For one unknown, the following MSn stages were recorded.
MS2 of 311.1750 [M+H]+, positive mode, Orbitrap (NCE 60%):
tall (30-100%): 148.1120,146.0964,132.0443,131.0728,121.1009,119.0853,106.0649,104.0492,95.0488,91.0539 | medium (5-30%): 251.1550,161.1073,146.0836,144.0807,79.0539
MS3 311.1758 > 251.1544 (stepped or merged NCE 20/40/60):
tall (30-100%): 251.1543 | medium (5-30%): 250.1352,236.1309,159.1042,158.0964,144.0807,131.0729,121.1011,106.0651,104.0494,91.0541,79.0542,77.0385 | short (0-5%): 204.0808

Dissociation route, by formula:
C19H23N2O2+ -(C2H4O2)-> C17H19N2+
Which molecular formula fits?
C19H22N2O2
Propose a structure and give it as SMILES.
COC(C(=O)NN=Cc1ccc(C)c(C)c1C)c1ccccc1
